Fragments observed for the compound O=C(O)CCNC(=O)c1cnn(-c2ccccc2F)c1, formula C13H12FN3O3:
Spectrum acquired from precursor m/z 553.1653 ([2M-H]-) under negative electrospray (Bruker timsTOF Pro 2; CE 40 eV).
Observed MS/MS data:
161.0521,14% "C9H6FN2-"
177.0460,4%
204.0577,26% "C10H7FN3O-"
276.0791,100% "C13H11FN3O3-"
